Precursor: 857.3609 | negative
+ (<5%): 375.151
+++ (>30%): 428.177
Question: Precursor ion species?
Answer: [2M-H]-
Question: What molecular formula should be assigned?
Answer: C21H27N5O3S
Question: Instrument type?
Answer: Bruker timsTOF Pro 2
Question: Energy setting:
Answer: 20 eV
Question: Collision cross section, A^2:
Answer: 290.5
